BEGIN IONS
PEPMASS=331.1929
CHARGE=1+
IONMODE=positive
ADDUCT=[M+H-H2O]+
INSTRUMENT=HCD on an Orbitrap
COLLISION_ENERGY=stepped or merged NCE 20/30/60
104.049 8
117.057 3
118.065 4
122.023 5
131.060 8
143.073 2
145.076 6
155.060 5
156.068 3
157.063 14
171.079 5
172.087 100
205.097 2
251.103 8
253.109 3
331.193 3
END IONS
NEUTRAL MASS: 348.1950
PRECURSOR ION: C21H23N4+
FRAGMENTS: 172.087 C10H10N3+; 157.063 C9H7N3+; 104.049 C7H6N+
FORMULA: C21H24N4O
GROUPS: alcohol, secondary amine, benzene ring, pyridine, pyrazole
SMILES: Cn1cc(CNCC2(O)CCCc3ccccc32)c(-c2ccncc2)n1
